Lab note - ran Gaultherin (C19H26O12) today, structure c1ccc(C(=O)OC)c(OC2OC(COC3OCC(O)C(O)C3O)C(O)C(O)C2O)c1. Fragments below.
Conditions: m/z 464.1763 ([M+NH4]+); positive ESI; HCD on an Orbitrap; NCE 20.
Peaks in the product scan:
High | 115.0391 [C5H7O3+] 153.0548 [C8H9O3+]
Mid | 73.0284 [C3H5O2+] 85.0285 [C4H5O2+] 97.0285 [C5H5O2+] 127.0391 [C6H7O3+] 133.0497 [C5H9O4+] 145.0498 [C6H9O4+]
